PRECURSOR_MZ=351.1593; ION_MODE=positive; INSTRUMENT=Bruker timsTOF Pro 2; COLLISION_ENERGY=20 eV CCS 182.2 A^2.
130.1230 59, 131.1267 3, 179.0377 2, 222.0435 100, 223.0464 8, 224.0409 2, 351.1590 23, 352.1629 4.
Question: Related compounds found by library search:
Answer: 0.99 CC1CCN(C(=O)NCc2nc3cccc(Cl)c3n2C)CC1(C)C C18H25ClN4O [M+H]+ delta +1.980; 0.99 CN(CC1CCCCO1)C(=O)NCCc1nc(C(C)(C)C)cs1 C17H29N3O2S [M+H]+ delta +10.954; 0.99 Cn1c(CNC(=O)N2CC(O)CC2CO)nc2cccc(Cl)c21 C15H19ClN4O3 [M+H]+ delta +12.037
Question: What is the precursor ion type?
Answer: [M+H]+
Question: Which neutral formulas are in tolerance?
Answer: C17H23ClN4O2 (+3.1 ppm), C17H22F4O3 (+4.3 ppm), C13H27N4O3PS (-6.1 ppm), C14H23FN2O7 (+8.8 ppm); 66 CHNOPSFCl formulas within 10 ppm
Question: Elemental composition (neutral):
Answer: C17H23ClN4O2
Question: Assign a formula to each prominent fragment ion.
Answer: 222.0435 C10H9ClN3O+; 130.1230 C7H16NO+
Question: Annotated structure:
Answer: c1(CNC(=O)N2CCCC(C)(CO)C2)nc2cccc(Cl)c2n1C
